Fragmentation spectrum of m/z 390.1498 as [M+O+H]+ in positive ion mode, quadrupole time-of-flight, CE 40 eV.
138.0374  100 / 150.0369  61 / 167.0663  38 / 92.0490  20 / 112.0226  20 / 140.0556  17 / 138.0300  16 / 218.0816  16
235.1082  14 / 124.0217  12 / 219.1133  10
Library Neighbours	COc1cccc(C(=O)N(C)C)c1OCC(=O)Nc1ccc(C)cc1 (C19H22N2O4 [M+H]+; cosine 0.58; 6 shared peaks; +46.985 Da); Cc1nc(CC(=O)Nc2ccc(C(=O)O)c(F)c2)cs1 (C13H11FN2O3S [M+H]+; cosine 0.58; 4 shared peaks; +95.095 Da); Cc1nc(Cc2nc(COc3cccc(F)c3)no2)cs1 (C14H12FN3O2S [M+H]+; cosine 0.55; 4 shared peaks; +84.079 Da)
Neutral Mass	373.1460
Candidate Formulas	C19H23N3O3S (+4.3 ppm), C16H27N3O3S2 (-4.8 ppm), C8H20F5N7O4 (-5.6 ppm); 84 CHNOPSFCl formulas within 10 ppm
Formula	C19H23N3O3S
Fragments	150.0369 C8H8NS+, 138.0374 C7H8NS+, 92.0490 C6H6N+
Smiles	CNC(=O)COc1cccc(CC(=O)N2CCC(c3nccs3)CC2)c1
